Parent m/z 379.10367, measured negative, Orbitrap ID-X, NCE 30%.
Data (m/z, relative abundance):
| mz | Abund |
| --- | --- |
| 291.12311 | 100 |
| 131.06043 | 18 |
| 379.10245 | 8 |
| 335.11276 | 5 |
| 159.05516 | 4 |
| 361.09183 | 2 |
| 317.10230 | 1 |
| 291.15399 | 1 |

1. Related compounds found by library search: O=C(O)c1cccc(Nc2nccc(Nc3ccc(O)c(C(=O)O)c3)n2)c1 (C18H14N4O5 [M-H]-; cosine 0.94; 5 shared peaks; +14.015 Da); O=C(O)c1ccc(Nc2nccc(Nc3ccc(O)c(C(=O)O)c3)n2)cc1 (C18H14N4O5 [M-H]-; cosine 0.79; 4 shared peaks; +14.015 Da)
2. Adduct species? [M-H]-
3. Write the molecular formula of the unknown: C19H16N4O5
4. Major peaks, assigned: 335.11276 C18H15N4O3-; 291.12311 C17H15N4O-
5. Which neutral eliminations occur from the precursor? CO2 (carbon dioxide) to 335.11276
6. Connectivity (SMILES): O=C(O)Cc1ccc(Nc2nccc(Nc3ccc(O)c(C(=O)O)c3)n2)cc1
